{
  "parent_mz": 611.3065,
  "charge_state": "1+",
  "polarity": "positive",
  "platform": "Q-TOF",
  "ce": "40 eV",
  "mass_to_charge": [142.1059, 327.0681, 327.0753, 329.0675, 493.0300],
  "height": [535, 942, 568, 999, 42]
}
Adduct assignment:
[2M+Na]+
Elemental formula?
C15H22N2O4
